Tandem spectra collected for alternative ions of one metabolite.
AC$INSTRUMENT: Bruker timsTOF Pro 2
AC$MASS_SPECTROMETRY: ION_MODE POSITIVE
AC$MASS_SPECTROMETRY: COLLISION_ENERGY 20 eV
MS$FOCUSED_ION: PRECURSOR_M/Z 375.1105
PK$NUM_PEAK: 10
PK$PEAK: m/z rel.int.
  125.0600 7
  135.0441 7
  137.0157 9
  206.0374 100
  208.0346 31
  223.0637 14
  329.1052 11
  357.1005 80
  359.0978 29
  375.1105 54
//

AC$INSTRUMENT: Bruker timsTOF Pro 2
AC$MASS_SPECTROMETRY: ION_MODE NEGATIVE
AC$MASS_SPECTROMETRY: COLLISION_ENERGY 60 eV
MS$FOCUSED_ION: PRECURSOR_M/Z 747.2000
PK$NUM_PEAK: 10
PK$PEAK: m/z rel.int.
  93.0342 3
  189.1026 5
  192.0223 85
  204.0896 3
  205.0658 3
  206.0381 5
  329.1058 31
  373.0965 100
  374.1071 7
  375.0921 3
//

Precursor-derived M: 374.1032 from 375.1105 as [M+H]+; 374.1036 from 747.2000 as [2M-H]-.
- What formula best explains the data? C19H19ClN2O4
- What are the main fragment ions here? from the [M+H]+ precursor, 357.1005 C19H18ClN2O3+; 329.1052 C18H18ClN2O2+; 223.0637 C11H12ClN2O+; 206.0374 C11H9ClNO+; 135.0441 C8H7O2+
- Structure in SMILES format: Cc1nc(CNC(=O)C2CC3(C2)CC3C(=O)O)oc1-c1ccc(Cl)cc1
